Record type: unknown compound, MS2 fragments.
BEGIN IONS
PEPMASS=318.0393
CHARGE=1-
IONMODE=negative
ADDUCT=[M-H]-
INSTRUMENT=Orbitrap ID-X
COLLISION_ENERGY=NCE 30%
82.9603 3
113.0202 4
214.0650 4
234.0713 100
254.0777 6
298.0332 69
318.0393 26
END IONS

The [M-H]- assignment implies a neutral mass of 318.0393 + 1.0073 = 319.0466 Da.
There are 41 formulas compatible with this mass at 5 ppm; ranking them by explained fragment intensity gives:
C16H11F2NO2S -4.0 ppm, 100%
C7H13F3N5O2PS -4.4 ppm, 100%
C8H15F2N3O4S2 -2.0 ppm, 97%
Coverage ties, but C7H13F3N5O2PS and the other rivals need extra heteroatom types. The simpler C16H11F2NO2S is right (-4.0 ppm; RDBE 11).
Key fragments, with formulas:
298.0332 C16H9FNO2S-, loss of hydrogen fluoride (FH)
113.0202 C6H3F2-, loss of C10H7NO2S
Which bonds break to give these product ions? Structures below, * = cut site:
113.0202 *c1c(F)cccc1F
Answer: C16H11F2NO2S, O=S(=O)(Nc1ccc2ccccc2c1)c1c(F)cccc1F
